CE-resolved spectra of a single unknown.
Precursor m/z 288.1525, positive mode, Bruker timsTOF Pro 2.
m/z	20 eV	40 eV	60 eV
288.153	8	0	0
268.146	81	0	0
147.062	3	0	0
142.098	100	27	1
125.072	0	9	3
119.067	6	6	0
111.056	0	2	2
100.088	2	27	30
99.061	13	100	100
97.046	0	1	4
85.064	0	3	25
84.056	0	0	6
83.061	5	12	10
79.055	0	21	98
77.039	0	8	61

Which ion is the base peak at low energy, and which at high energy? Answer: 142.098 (C6H12N3O+) and 99.061 (C6H8F+), respectively.
Q: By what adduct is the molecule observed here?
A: [M+H]+
Q: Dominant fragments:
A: 268.146 C13H19FN3O2+; 142.098 C6H12N3O+; 100.088 C4H10N3+; 99.061 C6H8F+; 85.064 C5H9O+; 83.061 C4H7N2+
Q: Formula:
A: C13H19F2N3O2
Q: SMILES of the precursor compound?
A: Cc1nc(CCN(C)C(=O)C2CCCC(F)(F)C2)no1
Q: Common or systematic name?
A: 3,3-difluoro-N-methyl-N-[2-(5-methyl-1,2,4-oxadiazol-3-yl)ethyl]cyclohexane-1-carboxamide
